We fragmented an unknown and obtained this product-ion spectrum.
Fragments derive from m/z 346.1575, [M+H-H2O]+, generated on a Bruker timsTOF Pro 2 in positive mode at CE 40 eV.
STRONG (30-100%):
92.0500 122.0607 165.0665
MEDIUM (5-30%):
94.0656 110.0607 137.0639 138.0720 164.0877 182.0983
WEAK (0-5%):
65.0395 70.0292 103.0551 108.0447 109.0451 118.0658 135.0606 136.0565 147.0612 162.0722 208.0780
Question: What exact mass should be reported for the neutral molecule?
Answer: 363.1617
Question: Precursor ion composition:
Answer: C18H24N3O2S+
Question: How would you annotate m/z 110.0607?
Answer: C6H8NO+
Question: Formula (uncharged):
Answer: C18H25N3O3S
Question: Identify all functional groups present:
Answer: amide; tertiary amine; piperazine; morpholine; thiophene
Question: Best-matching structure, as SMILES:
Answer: O=C(CN1CCN(C(=O)C2CC2c2ccsc2)CC1)N1CCOCC1
